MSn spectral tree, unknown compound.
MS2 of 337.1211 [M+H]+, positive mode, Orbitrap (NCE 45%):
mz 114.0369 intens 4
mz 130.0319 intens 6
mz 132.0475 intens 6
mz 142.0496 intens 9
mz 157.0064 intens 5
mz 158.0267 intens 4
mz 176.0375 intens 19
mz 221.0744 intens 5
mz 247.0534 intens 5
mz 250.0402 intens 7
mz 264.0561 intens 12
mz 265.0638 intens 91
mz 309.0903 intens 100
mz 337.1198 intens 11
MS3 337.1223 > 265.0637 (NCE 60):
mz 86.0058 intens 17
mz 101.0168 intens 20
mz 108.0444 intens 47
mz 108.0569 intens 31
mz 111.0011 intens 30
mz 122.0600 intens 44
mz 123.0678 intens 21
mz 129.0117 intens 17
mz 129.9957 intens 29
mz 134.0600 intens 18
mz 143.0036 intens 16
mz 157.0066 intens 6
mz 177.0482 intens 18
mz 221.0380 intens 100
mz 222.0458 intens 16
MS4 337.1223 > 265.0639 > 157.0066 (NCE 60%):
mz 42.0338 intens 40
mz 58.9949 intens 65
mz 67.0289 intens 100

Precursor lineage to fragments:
C16H21N2O4S+ -(C4H8O)-> C12H13N2O3S+
Formula	C16H20N2O4S
Smiles	CCOC(=O)c1sc(=Nc2ccc(OC)cc2)n(CCO)c1C
